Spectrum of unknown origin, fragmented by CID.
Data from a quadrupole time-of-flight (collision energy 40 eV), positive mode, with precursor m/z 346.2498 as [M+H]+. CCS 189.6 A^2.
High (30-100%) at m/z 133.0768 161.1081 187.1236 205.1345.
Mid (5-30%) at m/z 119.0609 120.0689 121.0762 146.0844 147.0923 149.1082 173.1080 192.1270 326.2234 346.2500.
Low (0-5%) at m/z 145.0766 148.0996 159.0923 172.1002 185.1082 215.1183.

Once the [M+H]+ adduct is accounted for, M = 346.2498 - 1.0073 = 345.2425 Da.
10 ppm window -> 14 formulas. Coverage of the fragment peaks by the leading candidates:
C20H31N3O2 +2.6 ppm, 98%
C10H29F2N9O2 +3.8 ppm, 36%
C15H32ClN7 +5.1 ppm, 15%
C13H28FN9O +7.1 ppm, 13%
The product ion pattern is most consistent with C20H31N3O2 (mass error +2.6 ppm, RDBE 7).
Consistent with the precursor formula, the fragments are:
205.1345 C12H17N2O+, loss of C8H15NO
187.1236 C12H15N2+, loss of C8H17NO2
173.1080 C11H13N2+, loss of C9H19NO2
161.1081 C10H13N2+, loss of C10H19NO2
149.1082 C9H13N2+, loss of C11H19NO2
146.0844 C9H10N2+, loss of C11H22NO2
133.0768 C8H9N2+, loss of C12H23NO2
120.0689 C7H8N2+, loss of C13H24NO2
119.0609 C7H7N2+, loss of C13H25NO2
Fragment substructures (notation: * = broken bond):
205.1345 *CNc1ccccc1N1CCC(O)CC1
187.1236 *CNc1ccccc1N1CCC(*)CC1
173.1080 *Nc1ccccc1N1CCC(*)CC1
Everything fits O=C(CNc1ccccc1N1CCC(O)CC1)NCC1CCCCC1, a C20H31N3O2 molecule.
